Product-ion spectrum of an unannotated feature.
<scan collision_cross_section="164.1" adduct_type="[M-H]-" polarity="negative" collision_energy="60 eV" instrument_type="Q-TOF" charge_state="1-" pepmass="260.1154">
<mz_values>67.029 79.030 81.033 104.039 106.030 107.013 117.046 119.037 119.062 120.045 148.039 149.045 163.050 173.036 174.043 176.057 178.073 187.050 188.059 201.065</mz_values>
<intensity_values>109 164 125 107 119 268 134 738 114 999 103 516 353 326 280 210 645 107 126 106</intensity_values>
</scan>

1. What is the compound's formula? C12H15N5O2
2. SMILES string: Cn1ncc2c(=O)[nH]c(N3CC(O)C4(CC4)C3)nc21
